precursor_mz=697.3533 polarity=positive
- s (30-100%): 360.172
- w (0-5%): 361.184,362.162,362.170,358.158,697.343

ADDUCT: [2M+Na]+
NEUTRAL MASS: 337.1824
FORMULA: C17H27N3O2S
INSTRUMENT: Bruker timsTOF Pro 2
COLLISION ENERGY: 20 eV
CCS: 266.7
